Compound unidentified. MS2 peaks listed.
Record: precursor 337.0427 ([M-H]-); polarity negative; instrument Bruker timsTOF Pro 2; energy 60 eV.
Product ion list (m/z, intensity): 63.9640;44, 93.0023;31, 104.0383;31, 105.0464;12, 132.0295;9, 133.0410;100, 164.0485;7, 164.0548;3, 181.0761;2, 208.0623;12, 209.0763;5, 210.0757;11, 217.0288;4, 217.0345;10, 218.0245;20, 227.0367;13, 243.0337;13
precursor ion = C15H14ClN2O3S-
fragments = 133.0410 C7H5N2O-, 93.0023 C2H5O2S-, 63.9640 O2S-
formula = C15H15ClN2O3S
rdbe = 9
groups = amide; aniline nitrogen; sulfonamide; benzene ring; aryl chloride
smiles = CCS(=O)(=O)Nc1ccc(NC(=O)c2cccc(Cl)c2)cc1
